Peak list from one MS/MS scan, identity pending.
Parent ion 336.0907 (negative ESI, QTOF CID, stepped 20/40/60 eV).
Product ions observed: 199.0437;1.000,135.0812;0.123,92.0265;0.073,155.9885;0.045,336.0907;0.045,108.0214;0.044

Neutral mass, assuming [M-H]-: 336.0907 + 1.0073 = 337.0980 Da.
Tolerance 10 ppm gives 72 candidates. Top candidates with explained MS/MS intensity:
C18H16N3O2P -0.1 ppm, 100%
C16H19NO5S -1.2 ppm, 100%
C11H18Cl2FN7 -1.5 ppm, 100%
C9H19N7O3S2 -3.3 ppm, 100%
C12H13ClFN9 +3.9 ppm, 100%
Although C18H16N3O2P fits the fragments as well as C16H19NO5S does, the formula is C16H19NO5S (-1.2 ppm, RDBE 8).
MS2 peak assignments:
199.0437 C9H11O3S-, loss of C7H7NO2
155.9885 C6H4O3S-, loss of C10H14NO2
135.0812 C9H11O-, loss of C7H7NO4S
92.0265 C6H4O-, loss of C10H14NO4S
Fragmentation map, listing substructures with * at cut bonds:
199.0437 *S(=O)(=O)c1ccc(OCCC)cc1
155.9885 *Oc1ccc(S(*)(=O)=O)cc1
135.0812 *c1ccc(OCCC)cc1
It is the C16H19NO5S compound drawn as CCCOc1ccc(S(=O)(=O)Nc2c(O)cccc2CO)cc1.
